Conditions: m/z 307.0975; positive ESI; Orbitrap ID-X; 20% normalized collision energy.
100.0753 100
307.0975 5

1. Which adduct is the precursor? [M+H]+
2. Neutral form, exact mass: 306.0899
3. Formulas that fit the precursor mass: C12H14N6O2S (+1.1 ppm), C11H18F4O3S (-3.4 ppm), C10H19N4O3PS (-4.3 ppm); 30 CHNOPSFCl formulas within 5 ppm
4. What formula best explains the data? C12H14N6O2S
5. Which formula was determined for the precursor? C12H15N6O2S+
6. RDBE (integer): 9
7. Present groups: tertiary amine, morpholine
8. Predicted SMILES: Cc1cc(-c2nn3c(CN4CCOCC4)nnc3s2)no1
